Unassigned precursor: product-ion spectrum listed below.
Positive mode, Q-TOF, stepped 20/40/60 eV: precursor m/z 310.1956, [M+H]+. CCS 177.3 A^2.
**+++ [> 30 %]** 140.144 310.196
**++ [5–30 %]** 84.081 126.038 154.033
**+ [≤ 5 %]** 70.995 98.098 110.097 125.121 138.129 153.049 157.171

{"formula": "C16H27N3OS", "smiles": "CCc1nc(CC(=O)NC2CCN(CC(C)C)CC2)cs1", "name": "2-(2-ethyl-1,3-thiazol-4-yl)-N-[1-(2-methylpropyl)piperidin-4-yl]acetamide"}
